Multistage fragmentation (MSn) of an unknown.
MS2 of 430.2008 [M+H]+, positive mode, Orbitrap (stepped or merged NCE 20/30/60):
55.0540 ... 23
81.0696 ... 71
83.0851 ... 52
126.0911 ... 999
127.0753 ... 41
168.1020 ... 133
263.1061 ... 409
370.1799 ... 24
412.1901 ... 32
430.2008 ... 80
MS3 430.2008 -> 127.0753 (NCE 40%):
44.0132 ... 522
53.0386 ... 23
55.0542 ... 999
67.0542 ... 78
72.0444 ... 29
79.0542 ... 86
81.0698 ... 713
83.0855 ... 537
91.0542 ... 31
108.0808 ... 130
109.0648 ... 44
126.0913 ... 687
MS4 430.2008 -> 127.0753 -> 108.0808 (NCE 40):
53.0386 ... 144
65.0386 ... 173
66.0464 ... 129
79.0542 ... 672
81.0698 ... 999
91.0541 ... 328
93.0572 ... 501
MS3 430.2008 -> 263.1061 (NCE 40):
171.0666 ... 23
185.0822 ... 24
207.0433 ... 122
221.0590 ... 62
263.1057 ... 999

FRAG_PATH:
C22H29ClN5O2+ -(C9H13NO2)-> C13H16ClN4+
1. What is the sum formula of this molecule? C22H28ClN5O2
2. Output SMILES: CC(=O)NC1CCCC(C(=O)Nc2cc(-c3cnn4c3CC(C)(C)C4)c(Cl)cn2)C1
